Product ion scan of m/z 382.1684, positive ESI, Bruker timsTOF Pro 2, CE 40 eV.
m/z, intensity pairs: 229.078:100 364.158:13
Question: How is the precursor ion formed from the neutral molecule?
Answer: [M+H]+
Question: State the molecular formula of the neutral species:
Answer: C20H20FN5O2
Question: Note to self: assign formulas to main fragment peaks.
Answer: 364.158 C20H19FN5O+; 229.078 C13H10FN2O+
Question: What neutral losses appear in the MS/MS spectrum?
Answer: H2O (water) to 364.158
Question: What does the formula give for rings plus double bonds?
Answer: 13
Question: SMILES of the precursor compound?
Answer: n1(-c2cccc(F)c2)nc(C(=O)Nc2cc(C3CCCO3)n[nH]2)c2c1CCC2
Question: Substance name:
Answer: 1-(3-fluorophenyl)-N-[3-(oxolan-2-yl)-1H-pyrazol-5-yl]-1H,4H,5H,6H-cyclopenta[c]pyrazole-3-carboxamide
